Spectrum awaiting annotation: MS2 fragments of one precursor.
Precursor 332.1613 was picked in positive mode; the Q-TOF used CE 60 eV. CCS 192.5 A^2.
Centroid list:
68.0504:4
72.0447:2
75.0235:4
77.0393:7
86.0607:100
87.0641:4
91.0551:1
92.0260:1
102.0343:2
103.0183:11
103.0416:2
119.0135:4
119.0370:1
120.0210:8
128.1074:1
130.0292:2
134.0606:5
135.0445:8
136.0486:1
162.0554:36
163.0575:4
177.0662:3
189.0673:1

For [M+H]+ the neutral molecule weighs 332.1613 - 1.0073 = 331.1540.
44 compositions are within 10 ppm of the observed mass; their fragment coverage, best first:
C17H21N3O4 +2.5 ppm, 94%
C11H22N7O3P +5.6 ppm, 94%
C10H18FN9O3 +7.1 ppm, 94%
Equal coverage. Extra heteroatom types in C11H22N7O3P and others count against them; C17H21N3O4 stands (+2.5 ppm, RDBE 9).
Reading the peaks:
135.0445 C8H7O2+, loss of C9H15N3O2
119.0135 C7H3O2+, loss of C10H19N3O2
103.0183 C7H3O+, loss of C10H19N3O3
86.0607 C4H8NO+, loss of C13H14N2O3
77.0393 C6H5+, loss of C11H17N3O4; phenyl
75.0235 C6H3+, loss of C11H19N3O4
68.0504 C4H6N+, loss of C13H16N2O4
Fragment-to-structure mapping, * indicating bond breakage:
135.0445 *c1ccc(C(=O)OC)cc1
119.0135 *OC(=O)c1ccc(*)cc1
103.0183 *C(=O)c1ccc(*)cc1
86.0607 *C1CN(*)CCO1
Structure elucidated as COC(=O)c1ccc(-c2noc(C3CN(C(C)C)CCO3)n2)cc1; its formula is C17H21N3O4.
